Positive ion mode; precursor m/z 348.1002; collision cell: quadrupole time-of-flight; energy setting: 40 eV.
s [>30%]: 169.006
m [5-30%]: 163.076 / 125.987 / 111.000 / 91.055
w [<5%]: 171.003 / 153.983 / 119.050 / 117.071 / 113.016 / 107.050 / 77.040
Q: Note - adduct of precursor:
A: [M+H]+
Q: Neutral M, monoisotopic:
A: 347.0924
Q: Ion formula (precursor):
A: C18H19ClNO4+
Q: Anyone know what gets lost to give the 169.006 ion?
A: C10H13NO2
Q: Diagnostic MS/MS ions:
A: 91.055 = benzyl/tropylium
Q: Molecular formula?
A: C18H18ClNO4
Q: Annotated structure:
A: COc1ccc(Cl)cc1C(=O)NCCc1ccc2c(c1)OCCO2
